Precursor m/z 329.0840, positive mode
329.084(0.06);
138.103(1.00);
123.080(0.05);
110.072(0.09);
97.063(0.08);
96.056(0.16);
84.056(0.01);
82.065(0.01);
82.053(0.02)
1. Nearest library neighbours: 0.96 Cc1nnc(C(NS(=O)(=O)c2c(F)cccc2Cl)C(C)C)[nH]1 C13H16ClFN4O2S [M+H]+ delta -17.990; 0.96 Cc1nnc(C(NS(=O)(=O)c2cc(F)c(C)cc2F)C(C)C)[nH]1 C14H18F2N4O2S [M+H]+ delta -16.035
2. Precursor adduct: [M+H]+
3. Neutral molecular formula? C13H17ClN4O2S
4. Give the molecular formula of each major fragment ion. 138.103 C7H12N3+; 96.056 C4H6N3+
5. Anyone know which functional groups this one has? sulfonamide, benzene ring, aryl chloride
6. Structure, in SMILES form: Cc1nnc(C(NS(=O)(=O)c2ccc(Cl)cc2)C(C)C)[nH]1
7. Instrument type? Bruker timsTOF Pro 2
8. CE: stepped 20/40/60 eV
9. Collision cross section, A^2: 175.9
